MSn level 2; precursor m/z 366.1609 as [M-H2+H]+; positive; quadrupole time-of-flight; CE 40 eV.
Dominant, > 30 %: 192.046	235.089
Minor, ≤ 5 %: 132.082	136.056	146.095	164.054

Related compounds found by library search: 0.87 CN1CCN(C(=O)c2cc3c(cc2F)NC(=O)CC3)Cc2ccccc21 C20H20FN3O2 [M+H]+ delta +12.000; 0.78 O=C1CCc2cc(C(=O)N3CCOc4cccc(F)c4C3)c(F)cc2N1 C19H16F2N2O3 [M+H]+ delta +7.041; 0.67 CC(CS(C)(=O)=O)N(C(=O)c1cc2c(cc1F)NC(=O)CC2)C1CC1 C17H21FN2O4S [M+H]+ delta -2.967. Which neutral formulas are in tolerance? C21H22FN3O2 (-0.9 ppm), C15H27ClF5NO (-2.3 ppm), C16H25F4N3S (-3.4 ppm); 54 CHNOPSFCl formulas within 10 ppm. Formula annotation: C21H22FN3O2. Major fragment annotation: 235.089 C12H12FN2O2+; 192.046 C10H7FNO2+. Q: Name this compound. 7-fluoro-N-[2-(2-methyl-2,3-dihydro-1H-indol-1-yl)ethyl]-2-oxo-1,2,3,4-tetrahydroquinoline-6-carboxamide. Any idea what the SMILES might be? CC1Cc2ccccc2N1CCNC(=O)c1cc2c(cc1F)NC(=O)CC2.
